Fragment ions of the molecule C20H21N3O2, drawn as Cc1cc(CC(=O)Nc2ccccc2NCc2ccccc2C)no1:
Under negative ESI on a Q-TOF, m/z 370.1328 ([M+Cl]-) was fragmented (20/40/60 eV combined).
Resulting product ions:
mz:
81.0203, 82.0285, 96.0572, 98.0600, 122.0255, 133.0624, 145.0438, 187.0872, 188.0836, 229.0839, 237.1033, 237.1128, 292.1429, 292.1523, 334.1575
Intensity:
7, 9, 7, 3, 6, 7, 6, 5, 4, 9, 31, 4, 10, 6, 100
assignment:
-, C4H4NO-, -, C5H8NO-, C6H4NO2-, -, -, C11H11N2O-, C10H10N3O-, C12H11N3O2-, C15H13N2O-, -, C18H18N3O-, -, C20H20N3O2-
CCS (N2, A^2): 194.2
